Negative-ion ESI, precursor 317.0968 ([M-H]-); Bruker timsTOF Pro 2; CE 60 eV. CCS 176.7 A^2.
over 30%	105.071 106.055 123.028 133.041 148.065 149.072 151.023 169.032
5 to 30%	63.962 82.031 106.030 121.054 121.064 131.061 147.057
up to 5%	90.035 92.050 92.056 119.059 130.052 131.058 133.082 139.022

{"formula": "C16H18N2O3S", "smiles": "CC(=O)Nc1ccc(NS(=O)(=O)c2ccc(C)cc2C)cc1"}
